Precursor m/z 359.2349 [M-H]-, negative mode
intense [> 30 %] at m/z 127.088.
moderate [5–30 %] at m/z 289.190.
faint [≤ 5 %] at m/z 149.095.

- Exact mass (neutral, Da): 360.2413
- Formula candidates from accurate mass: C21H32N2O3 (+2.5 ppm), C19H34F2N2S (+3.1 ppm), C16H33ClN6O (+4.8 ppm), C19H31F3N2O (+9.2 ppm), C17H28N8O (+9.9 ppm); 21 CHNOPSFCl formulas within 10 ppm
- Neutral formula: C21H32N2O3
- Deduced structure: CCCOc1ccc(CNC(=O)C2CCCCN2C(=O)CCC)c(C)c1
- Instrument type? Bruker timsTOF Pro 2
- Collision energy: 40 eV
- Collision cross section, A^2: 199.2
